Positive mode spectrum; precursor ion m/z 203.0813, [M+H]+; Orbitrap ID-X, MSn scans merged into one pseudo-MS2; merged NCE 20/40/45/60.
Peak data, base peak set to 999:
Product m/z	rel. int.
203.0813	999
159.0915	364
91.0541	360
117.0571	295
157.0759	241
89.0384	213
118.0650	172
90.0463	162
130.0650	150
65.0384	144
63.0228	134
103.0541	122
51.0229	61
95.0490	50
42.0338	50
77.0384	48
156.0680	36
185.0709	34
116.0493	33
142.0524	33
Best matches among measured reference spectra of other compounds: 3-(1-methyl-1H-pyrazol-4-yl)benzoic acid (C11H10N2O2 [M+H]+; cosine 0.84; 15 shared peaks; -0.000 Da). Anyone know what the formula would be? C11H10N2O2. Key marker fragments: 77.0384 = phenyl. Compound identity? 3-(3-methyl-1H-pyrazol-1-yl)benzoic acid. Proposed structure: c1cc(C)nn1-c1cccc(C(=O)O)c1.
